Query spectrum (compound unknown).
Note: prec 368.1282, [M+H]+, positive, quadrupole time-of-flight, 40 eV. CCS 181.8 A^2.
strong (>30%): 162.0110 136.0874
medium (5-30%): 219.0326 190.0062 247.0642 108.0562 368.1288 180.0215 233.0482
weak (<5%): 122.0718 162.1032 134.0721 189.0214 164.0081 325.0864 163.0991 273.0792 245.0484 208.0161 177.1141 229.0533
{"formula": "C19H18ClN5O", "smiles": "Clc1ccc2ccc(C(=O)N3CCCN(c4cccnn4)CC3)nc2c1"}
